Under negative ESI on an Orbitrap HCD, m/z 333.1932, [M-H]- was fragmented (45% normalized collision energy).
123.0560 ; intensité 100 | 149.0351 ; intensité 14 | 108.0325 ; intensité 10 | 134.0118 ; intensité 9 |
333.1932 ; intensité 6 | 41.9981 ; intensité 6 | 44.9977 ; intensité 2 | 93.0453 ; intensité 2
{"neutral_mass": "334.2005", "formula": "C17H26N4O3", "fragments": "149.0351 C7H5N2O2-, 134.0118 C6H2N2O2-, 123.0560 C6H7N2O-, 108.0325 C5H4N2O-, 41.9981 CNO-", "diagnostic_ions": "41.9981 = cyanate", "rdbe": "7", "smiles": "COc1cc(NC(=O)N2CCN(C3CCOCC3)CC2C)ccn1"}
